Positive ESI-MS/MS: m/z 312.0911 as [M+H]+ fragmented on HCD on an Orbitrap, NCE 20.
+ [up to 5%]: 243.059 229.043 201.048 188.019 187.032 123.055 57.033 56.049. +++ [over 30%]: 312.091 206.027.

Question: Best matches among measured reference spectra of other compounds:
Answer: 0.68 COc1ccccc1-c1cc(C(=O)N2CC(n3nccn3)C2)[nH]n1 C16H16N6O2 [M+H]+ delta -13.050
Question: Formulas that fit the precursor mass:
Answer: C15H13N5OS (-0.8 ppm), C13H15FN3O3P (+1.0 ppm), C11H19Cl2F4N (+2.4 ppm), C12H19F2NO2S2 (+4.2 ppm), C10H17NO10 (-4.6 ppm); 26 CHNOPSFCl formulas within 5 ppm
Question: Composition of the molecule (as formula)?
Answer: C15H13N5OS
Question: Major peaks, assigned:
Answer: 243.059 C13H11N2OS+, 201.048 C11H9N2S+, 187.032 C10H7N2S+
Question: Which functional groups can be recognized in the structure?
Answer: amide, benzene ring, thiazole
Question: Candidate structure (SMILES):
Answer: O=C(c1csc(-c2ccccc2)n1)N1CC(n2nccn2)C1
